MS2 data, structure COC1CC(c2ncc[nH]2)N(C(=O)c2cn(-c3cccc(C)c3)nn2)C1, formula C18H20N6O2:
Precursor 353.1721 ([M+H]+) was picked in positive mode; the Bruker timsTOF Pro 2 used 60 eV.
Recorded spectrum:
peak	m/e	RA
1	158.060	318
2	144.081	286
3	130.065	865
4	119.061	1000
5	118.065	341
6	109.040	222
7	103.055	376
8	91.055	646
